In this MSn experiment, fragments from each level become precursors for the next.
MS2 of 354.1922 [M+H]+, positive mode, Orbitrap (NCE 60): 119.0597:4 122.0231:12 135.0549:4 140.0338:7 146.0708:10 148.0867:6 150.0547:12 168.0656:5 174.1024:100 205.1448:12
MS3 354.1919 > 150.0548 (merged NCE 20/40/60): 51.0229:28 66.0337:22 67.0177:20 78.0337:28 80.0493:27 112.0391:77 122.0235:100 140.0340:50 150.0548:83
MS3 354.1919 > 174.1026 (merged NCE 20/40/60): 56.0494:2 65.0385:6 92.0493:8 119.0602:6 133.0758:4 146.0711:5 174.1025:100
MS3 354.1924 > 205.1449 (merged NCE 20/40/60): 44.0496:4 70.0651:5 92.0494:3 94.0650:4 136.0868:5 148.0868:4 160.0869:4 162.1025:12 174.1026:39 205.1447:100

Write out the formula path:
C19H24N5O2+ -(C11H16N4)-> C8H8NO2+
C19H24N5O2+ -(C9H12N2O2)-> C10H12N3+
C19H24N5O2+ -(C8H7NO2)-> C11H17N4+
1. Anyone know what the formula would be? C19H23N5O2
2. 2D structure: N(C)(C(=O)c1cccnc1OCC)C1CN(c2cc3c(nn2)CCC3)C1
